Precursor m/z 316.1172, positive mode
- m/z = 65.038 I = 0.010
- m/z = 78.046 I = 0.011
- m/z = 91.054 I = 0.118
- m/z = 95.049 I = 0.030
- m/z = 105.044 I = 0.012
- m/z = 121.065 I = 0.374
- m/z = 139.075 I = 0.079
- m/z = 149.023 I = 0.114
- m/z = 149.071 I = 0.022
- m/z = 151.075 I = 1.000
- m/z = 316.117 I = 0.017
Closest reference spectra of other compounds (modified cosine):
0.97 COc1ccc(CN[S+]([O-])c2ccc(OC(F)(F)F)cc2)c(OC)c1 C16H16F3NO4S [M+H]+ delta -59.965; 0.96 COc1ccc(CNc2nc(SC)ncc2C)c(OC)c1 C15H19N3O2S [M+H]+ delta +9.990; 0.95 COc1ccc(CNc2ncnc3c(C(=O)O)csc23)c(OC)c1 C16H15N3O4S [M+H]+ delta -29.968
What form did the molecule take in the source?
[M+H]+
Which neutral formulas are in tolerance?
C12H26ClNO2S2 (+1.8 ppm), C17H17NO5 (-2.4 ppm), C10H14FN7O4 (+2.5 ppm), C11H22ClNO7 (+4.6 ppm); 21 CHNOPSFCl formulas within 5 ppm
Assigned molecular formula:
C17H17NO5
Translate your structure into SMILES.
c1cc(OC)cc(OC)c1CNC(=O)c1ccc2c(c1)OCO2
Which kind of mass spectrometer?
Orbitrap ID-X
CE:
NCE 15/20/60 merged
